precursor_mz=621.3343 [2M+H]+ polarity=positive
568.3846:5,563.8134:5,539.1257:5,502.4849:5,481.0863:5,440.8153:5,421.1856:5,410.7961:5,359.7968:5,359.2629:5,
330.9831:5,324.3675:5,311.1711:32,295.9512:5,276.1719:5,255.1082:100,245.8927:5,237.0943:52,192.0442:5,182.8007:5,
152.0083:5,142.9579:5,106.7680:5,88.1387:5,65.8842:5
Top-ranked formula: C14H22N4O4. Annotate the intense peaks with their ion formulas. 311.1711 C14H23N4O4+; 255.1082 C10H15N4O4+. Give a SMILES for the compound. CC(C)(C)n1cnc(C(=O)NC2(CC(=O)O)CCCOC2)n1. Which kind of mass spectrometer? Bruker timsTOF Pro 2. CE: 40 eV. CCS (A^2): 236.8.
